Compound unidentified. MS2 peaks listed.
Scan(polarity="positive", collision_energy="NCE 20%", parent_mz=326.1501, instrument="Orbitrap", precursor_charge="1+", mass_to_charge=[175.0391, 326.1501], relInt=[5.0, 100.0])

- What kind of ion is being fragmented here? [M+H]+
- Neutral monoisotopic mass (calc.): 325.1426
- What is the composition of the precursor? C18H20N3O3+
- Determine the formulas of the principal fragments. 175.0391 C10H7O3+
- m/z 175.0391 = C10H7O3+
- Identify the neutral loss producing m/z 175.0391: C8H13N3
- Formula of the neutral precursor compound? C18H19N3O3
- Compute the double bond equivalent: 11
- What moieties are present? amide; methoxy; benzene ring; furan; imidazole
- Which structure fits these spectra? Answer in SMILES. COc1cccc2cc(C(=O)N3CC(Cn4ccnc4C)C3)oc12
